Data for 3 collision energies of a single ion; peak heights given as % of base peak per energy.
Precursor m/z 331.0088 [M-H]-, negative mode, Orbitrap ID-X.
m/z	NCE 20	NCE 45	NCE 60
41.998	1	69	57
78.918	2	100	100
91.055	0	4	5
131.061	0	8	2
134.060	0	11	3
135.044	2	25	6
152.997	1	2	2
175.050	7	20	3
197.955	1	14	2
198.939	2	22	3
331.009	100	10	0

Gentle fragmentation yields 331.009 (C15H12BrN2O2-) as the main ion, while stronger fragmentation makes 78.918 (Br-) the main ion.
{"fragments": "197.955 C7H5BrNO-; 175.050 C9H7N2O2-; 134.060 C8H8NO-; 78.918 Br-; 41.998 CNO-", "formula": "C15H13BrN2O2", "smiles": "O=C(NNC(=O)c1cccc(C)c1)c1cccc(Br)c1", "name": "N'-(3-bromobenzoyl)-3-methylbenzohydrazide"}
